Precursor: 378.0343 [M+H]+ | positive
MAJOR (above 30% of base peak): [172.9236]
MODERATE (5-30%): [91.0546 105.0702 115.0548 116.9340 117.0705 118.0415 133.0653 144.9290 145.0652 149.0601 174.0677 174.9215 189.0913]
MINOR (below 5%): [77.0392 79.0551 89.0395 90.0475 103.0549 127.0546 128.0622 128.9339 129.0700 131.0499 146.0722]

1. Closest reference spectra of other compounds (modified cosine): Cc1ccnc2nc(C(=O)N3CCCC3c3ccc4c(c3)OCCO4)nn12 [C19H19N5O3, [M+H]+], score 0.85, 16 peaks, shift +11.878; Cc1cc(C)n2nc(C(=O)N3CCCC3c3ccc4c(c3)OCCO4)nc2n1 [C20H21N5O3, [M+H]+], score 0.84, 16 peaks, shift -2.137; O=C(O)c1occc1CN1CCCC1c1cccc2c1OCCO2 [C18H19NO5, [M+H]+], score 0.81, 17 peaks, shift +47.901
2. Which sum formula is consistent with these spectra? C17H16BrNO4
3. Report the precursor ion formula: C17H17BrNO4+
4. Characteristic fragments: 91.0546 = benzyl/tropylium
5. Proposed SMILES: O=C(c1occc1Br)N1CCCC1c1cccc2c1OCCO2
6. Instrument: Bruker timsTOF Pro 2
7. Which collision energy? 60 eV
8. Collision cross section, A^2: 168.1
